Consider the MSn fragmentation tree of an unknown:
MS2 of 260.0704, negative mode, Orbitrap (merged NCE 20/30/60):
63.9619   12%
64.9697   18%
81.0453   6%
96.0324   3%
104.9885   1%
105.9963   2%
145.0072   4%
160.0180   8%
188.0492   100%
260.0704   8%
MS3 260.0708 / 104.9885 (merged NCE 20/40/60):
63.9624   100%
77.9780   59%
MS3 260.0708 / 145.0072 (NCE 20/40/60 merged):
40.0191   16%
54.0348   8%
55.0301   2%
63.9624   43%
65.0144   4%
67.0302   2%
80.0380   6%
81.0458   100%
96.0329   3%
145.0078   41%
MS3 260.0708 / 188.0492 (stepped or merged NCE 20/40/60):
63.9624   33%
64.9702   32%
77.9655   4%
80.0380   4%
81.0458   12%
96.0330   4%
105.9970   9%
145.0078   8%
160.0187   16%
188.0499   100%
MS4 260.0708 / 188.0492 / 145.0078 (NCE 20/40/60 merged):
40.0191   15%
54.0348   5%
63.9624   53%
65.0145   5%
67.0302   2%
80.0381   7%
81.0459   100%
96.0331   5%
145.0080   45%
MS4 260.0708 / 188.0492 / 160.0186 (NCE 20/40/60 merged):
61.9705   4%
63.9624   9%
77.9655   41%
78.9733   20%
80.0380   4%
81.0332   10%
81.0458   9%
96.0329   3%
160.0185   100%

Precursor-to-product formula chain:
C9H14N3O4S-, minus C7H11N2O2 gives C2H3NO2S-
C9H14N3O4S-, minus C5H9NO2 gives C4H5N2O2S-
C9H14N3O4S-, minus C3H4O2 gives C6H10N3O2S-, minus C2H5N gives C4H5N2O2S-
C9H14N3O4S-, minus C3H4O2 gives C6H10N3O2S-, minus C2H4 gives C4H6N3O2S-
{"adduct": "[M-H]-", "formula": "C9H15N3O4S", "smiles": "CCN(CCC(=O)O)S(=O)(=O)c1cn(C)cn1"}
